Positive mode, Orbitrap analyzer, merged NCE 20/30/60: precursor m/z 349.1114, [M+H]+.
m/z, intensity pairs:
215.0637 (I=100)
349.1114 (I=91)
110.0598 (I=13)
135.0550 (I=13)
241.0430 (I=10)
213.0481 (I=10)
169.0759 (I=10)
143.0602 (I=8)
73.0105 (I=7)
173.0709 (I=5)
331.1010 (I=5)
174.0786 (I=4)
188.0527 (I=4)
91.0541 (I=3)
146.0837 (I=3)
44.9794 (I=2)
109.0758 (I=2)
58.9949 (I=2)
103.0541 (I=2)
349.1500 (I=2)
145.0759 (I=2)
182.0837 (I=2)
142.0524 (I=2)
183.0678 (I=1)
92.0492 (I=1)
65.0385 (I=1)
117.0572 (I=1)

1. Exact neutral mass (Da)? 348.1045
2. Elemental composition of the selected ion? C19H17N4OS+
3. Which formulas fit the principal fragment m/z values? 331.1010 C19H15N4S+; 241.0430 C13H9N2OS+; 215.0637 C12H11N2S+; 213.0481 C12H9N2S+; 135.0550 C7H7N2O+
4. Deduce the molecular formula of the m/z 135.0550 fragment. C7H7N2O+
5. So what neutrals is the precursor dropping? H2O (water) to 331.1010
6. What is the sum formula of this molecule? C19H16N4OS
7. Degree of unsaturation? 14
8. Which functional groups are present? amide; benzene ring; pyridine; imidazole; thiazole
9. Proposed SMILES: Cc1ccnc(NC(=O)c2sc3nc(-c4ccccc4)cn3c2C)c1
10. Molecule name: SDCCGSBI-0133601.P001
